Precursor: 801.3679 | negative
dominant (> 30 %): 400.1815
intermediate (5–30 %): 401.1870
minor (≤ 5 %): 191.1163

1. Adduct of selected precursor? [2M-H]-
2. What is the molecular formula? C20H27N5O2S
3. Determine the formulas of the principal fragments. 400.1815 C20H26N5O2S-
4. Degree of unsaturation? 10
5. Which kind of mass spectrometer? Bruker timsTOF Pro 2
6. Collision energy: 40 eV
7. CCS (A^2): 275.1
